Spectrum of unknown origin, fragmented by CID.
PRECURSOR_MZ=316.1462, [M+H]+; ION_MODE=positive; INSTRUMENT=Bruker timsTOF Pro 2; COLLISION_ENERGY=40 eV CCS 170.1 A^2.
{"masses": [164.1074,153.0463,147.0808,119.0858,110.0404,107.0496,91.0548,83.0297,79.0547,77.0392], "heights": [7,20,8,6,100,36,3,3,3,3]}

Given [M+H]+, one obtains M = 316.1462 - 1.0073 = 315.1389 Da.
Filtering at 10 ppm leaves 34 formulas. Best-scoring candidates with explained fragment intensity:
C14H19F2N3O3 -1.7 ppm, 100%
C17H18FN3O2 +2.0 ppm, 100%
C12H19ClFN7 +4.7 ppm, 100%
C17H18FN3O2 or C14H19F2N3O3? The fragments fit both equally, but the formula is C17H18FN3O2 (+2.0 ppm, RDBE 10).
Diagnostic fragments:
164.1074 C10H14NO+, loss of C7H5FN2O
153.0463 C7H6FN2O+, loss of C10H13NO
147.0808 C10H11O+, loss of C7H8FN3O
110.0404 C6H5FN+, loss of C11H14N2O2
107.0496 C7H7O+, loss of C10H12FN3O
Substructures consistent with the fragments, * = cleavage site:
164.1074 *N1Cc2ccccc2OC(C)C1
153.0463 *C(=O)NCc1ccc(F)cn1
147.0808 *Cc1ccccc1OC(C)C*
110.0404 *Cc1ccc(F)cn1
Pretty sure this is c1cc(CNC(=O)N2Cc3ccccc3OC(C)C2)ncc1F - formula checks out as C17H18FN3O2.
